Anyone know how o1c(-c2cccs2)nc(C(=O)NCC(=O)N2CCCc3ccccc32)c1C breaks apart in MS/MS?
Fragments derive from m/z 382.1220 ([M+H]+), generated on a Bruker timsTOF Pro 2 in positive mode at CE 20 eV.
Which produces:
134.097|16
192.013|16
221.038|100
249.033|66
CCS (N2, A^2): 268.3
